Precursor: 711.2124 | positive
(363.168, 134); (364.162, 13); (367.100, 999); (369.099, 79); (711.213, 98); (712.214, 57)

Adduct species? [2M+Na]+
exact_mass_neutral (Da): 344.1107
Anyone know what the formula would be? C17H17FN4OS
MS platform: Bruker timsTOF Pro 2
Collision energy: 20 eV
CCS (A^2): 275.1
